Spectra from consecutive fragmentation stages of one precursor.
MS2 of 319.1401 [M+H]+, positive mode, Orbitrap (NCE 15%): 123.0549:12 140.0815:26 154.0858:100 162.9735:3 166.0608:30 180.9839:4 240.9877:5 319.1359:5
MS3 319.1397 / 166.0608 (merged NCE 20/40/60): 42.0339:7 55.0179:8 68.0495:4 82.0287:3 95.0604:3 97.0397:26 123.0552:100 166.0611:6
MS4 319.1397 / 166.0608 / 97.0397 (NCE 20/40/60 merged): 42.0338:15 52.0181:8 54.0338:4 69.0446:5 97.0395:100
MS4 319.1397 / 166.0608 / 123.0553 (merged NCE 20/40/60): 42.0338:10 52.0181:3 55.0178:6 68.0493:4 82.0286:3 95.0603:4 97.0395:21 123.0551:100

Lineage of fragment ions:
C15H19N4O4+, minus C8H11NO2 gives C7H8N3O2+, minus C3H3NO gives C4H5N2O+
C15H19N4O4+, minus C8H11NO2 gives C7H8N3O2+, minus CHNO gives C6H7N2O+
Formula	C15H18N4O4
Smiles	O(C)c1cc(OC)ccc1NC(=O)NCCn1ncccc1=O
